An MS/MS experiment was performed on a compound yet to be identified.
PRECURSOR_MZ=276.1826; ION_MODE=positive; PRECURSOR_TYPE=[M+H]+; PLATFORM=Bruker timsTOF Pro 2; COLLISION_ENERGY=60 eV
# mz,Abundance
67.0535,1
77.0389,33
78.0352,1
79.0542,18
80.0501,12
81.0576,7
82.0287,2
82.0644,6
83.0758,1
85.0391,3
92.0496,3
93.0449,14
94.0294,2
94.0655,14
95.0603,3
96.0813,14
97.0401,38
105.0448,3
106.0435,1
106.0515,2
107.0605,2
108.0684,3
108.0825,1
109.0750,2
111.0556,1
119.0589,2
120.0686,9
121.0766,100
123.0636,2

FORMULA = C14H21N5O
SMILES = Cc1cnc(CCNC(=O)N2CC3CCC3(N)C2)cn1
